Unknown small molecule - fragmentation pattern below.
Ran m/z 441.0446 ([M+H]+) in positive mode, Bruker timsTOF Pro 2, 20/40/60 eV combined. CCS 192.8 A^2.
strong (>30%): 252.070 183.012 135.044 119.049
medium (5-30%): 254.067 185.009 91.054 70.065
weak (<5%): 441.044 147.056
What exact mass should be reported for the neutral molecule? 440.0364
Q: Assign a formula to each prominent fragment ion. 252.070 C12H14NO3S+; 183.012 C8H7O3S+; 119.049 C8H7O+
Determine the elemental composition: C19H18Cl2N2O4S
Double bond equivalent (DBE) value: 11
Which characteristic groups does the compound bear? amide; sulfonamide; benzene ring; pyrrolidine; aryl chloride
What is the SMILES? O=C(Nc1cc(Cl)ccc1Cl)C1CCCN1S(=O)(=O)c1ccc2c(c1)CCO2
